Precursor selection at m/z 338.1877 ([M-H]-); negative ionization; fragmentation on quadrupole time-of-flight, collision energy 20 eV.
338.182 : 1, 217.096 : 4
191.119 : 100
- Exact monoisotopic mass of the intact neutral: 339.1947
- Chemical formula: C20H25N3O2
- Composition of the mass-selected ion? C20H24N3O2-
- In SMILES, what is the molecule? C(CCNC(=O)CNC(=O)NCc1ccc(C)cc1)c1ccccc1
